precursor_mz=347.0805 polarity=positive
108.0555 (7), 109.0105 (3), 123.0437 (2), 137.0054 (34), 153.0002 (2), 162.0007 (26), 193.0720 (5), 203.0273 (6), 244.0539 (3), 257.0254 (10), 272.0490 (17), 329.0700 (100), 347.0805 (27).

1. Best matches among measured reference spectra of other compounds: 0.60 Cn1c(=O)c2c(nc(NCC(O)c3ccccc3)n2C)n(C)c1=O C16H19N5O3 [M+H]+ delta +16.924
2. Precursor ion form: [M+H]+
3. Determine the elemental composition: C15H14N4O4S
4. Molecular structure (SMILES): n1(C)c(=O)n(C)c(=O)c2nc(Sc3ccccc3C(=O)O)n(C)c21
5. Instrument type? Orbitrap ID-X
6. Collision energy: stepped or merged NCE 20/30/60
